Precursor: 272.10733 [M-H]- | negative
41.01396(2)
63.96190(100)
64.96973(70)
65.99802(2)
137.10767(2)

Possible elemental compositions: C11H19N3O3S (-0.4 ppm), C10H21ClFNO4 (+1.1 ppm), C11H16F5NO (-2.2 ppm), C8H17F2N3O5 (+3.6 ppm), C11H17ClFN5 (-3.8 ppm); 13 CHNOPSFCl formulas within 5 ppm. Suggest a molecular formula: C11H19N3O3S. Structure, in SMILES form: Cc1onc(N)c1S(=O)(=O)NC1CCCC1(C)C. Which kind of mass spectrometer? Orbitrap ID-X. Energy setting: 60% (normalized).
